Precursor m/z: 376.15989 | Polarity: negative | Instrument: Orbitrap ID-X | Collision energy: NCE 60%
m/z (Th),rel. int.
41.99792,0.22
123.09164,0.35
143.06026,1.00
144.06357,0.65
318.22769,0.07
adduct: [M+Cl]-
neutral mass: 341.1903
formula: C20H24FN3O
precursor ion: C20H24ClFN3O-
fragments: 41.99792 CNO-
diagnostic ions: 41.99792 = cyanate
smiles: CCN(CC)CCN1C(=O)c2ccccc2NC1c1cccc(F)c1
